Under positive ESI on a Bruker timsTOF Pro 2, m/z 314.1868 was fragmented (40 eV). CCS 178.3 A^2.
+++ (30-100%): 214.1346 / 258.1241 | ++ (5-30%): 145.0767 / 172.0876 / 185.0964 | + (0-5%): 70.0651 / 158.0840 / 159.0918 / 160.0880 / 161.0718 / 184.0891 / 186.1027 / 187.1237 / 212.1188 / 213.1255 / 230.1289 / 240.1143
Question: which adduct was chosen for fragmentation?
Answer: [M+H]+
Question: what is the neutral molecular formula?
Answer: C18H23N3O2
Question: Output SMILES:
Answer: Cc1ccc2ncnc(N3CCCC3C(=O)OC(C)(C)C)c2c1
